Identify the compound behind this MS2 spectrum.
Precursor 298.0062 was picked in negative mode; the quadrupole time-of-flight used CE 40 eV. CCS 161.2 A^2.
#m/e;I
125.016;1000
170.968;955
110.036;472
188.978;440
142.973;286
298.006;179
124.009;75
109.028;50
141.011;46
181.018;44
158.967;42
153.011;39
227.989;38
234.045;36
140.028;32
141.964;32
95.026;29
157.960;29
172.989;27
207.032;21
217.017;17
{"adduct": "[M-H]-", "formula": "C11H10ClN3O3S", "smiles": "Cc1cc(Cl)ccc1S(=O)(=O)Nc1ccc(O)nn1"}
